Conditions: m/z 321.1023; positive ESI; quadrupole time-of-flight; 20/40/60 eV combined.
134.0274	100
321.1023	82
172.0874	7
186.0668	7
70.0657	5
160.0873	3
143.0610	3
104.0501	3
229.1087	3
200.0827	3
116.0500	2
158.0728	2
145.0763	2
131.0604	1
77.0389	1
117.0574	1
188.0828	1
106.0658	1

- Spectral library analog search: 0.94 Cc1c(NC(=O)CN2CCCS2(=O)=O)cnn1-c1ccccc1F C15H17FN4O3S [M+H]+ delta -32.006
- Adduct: [M+H]+
- Chemical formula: C14H16N4O3S
- Which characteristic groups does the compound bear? amide; sulfonamide; benzene ring; pyrazole
- 2D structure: O=C(CN1CCCS1(=O)=O)Nc1cnn(-c2ccccc2)c1
- What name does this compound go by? 2-(1,1-dioxo-1lambda6,2-thiazolidin-2-yl)-N-(1-phenyl-1H-pyrazol-4-yl)acetamide
